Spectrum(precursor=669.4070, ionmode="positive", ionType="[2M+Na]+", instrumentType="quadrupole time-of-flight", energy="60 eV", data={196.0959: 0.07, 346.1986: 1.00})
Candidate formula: C18H29NO4
Structure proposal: C1COCCC1C(CNC(=O)C=C1CCC(C)(C)CC1)C(=O)O
